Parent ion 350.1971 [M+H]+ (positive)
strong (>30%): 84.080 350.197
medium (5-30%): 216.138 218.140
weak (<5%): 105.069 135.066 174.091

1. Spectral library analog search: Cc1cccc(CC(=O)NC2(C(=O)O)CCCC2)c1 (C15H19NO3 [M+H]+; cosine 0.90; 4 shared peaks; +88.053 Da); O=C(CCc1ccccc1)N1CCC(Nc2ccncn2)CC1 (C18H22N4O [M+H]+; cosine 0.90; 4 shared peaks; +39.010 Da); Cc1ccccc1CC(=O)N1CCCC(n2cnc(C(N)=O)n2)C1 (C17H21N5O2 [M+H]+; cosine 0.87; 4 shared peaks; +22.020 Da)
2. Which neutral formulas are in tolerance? C16H28FNO6 (-0.7 ppm), C20H23N5O (-1.3 ppm), C17H32FNOS2 (-3.2 ppm), C17H24FN5O2 (-4.5 ppm); 13 CHNOPSFCl formulas within 5 ppm
3. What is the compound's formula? C20H23N5O
4. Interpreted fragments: 218.140 C11H16N5+; 216.138 C14H18NO+; 174.091 C11H12NO+; 135.066 C6H7N4+; 105.069 C8H9+; 84.080 C5H10N+
5. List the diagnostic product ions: 84.080 = tetrahydropyridinium (piperidine type)
6. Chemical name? 2-PHENYL-1-[4-({[1,2,4]TRIAZOLO[1,5-A]PYRIDIN-8-YL}AMINO)PIPERIDIN-1-YL]PROPAN-1-ONE
7. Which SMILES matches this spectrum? CC(C(=O)N1CCC(Nc2cccn3ncnc23)CC1)c1ccccc1
8. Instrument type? Orbitrap ID-X
9. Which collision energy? NCE 20
